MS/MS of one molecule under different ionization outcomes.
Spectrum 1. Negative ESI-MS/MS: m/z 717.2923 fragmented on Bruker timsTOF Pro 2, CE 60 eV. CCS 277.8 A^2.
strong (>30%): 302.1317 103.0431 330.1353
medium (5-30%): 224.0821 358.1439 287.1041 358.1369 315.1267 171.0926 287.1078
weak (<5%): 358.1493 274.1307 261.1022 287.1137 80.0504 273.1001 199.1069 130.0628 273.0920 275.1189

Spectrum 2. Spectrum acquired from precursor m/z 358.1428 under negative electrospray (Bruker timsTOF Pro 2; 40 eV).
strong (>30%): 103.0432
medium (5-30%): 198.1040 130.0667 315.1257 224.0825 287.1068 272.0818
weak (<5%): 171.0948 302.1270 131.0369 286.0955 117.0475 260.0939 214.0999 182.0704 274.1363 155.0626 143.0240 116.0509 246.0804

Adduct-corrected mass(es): 359.1498 from 717.2923 as [2M-H]-, 359.1501 from 358.1428 as [M-H]-.
Formula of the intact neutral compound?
C19H17N7O
For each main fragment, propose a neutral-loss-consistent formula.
from the [2M-H]- precursor, 358.1439 C19H16N7O-, 261.1022 C17H13N2O-, 171.0926 C11H11N2-, 103.0431 C7H5N-
Top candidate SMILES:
Cc1nn(-c2ccccc2)c(C)c1C(=O)Nc1cccc(-c2nnn[nH]2)c1
